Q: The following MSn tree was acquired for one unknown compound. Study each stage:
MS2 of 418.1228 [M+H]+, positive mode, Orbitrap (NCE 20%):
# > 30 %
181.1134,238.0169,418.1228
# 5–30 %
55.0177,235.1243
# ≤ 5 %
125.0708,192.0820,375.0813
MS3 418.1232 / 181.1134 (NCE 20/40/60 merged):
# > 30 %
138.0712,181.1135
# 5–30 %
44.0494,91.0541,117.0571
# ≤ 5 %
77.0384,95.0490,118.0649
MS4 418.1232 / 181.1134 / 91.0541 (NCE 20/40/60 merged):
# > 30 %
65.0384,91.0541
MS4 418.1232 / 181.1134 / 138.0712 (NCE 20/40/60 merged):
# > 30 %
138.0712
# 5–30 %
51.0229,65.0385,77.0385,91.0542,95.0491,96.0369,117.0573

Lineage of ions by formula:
C20H21FN3O4S+, minus C10H7NO4S gives C10H14FN2+, minus C2H5N gives C8H9FN+
1. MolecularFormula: C20H20FN3O4S
2. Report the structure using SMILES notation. O=C(CCN1C(=O)c2ccccc2S1(=O)=O)N1CCN(c2ccccc2F)CC1
